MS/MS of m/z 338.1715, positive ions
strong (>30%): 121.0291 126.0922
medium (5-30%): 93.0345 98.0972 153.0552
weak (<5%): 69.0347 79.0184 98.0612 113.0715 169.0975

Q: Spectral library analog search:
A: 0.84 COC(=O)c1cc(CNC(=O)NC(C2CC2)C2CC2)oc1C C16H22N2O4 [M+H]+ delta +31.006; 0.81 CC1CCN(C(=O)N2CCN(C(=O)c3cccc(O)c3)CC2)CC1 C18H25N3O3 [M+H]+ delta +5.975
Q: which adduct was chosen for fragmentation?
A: [M+H]+
Q: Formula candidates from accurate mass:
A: C16H23N3O5 (+1.3 ppm), C14H25F2N3O2S (+2.0 ppm), C15H26F2NO3P (+7.1 ppm), C15H24N5O2P (-7.5 ppm); 37 CHNOPSFCl formulas within 10 ppm
Q: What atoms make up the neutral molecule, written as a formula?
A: C16H23N3O5
Q: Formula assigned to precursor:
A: C16H24N3O5+
Q: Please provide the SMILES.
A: Cc1oc(CNC(=O)NC(C)CN2CCCC2=O)cc1C(=O)OC
Q: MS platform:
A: Bruker timsTOF Pro 2
Q: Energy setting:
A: 60 eV
Q: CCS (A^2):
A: 252.5
